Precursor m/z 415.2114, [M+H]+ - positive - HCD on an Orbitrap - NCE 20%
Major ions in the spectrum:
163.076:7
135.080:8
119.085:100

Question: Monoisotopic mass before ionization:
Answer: 414.2042
Question: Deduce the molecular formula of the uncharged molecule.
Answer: C24H30O6
Question: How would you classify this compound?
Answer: Steroid lactones
Question: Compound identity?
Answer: Eplerenone
Question: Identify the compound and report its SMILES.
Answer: COC(=O)C1CC2=CC(=O)CCC2(C)C23OC2CC2(C)C(CCC24CCC(=O)O4)C13
